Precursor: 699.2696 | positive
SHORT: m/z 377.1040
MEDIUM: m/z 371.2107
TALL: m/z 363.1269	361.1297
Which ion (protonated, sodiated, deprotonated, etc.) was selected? [2M+Na]+. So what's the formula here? C17H23ClN2O3. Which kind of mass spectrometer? Bruker timsTOF Pro 2. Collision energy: stepped 20/40/60 eV. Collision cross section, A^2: 262.7.
